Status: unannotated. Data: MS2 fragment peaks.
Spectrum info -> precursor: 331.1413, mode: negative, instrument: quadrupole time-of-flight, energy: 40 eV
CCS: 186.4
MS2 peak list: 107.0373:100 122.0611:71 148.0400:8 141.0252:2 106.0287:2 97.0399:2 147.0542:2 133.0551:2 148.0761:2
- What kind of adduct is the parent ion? [M-H]-
- what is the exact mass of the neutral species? 332.1485
- Precursor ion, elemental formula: C16H19N4O4-
- Major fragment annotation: 148.0400 C8H6NO2-, 122.0611 C7H8NO-
- Can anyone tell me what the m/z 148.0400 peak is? C8H6NO2-
- The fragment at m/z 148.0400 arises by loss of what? C8H13N3O2
- Which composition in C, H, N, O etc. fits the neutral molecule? C16H20N4O4
- What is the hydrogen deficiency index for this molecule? 9
- Functional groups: amide; methoxy; pyridine; pyrazole
- Suggested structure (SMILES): COc1cc(CC(=O)NC2COCC2Oc2cnn(C)c2)ccn1
- Exam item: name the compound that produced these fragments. 2-(2-methoxypyridin-4-yl)-N-[(3S,4S)-4-[(1-methyl-1H-pyrazol-4-yl)oxy]oxolan-3-yl]acetamide
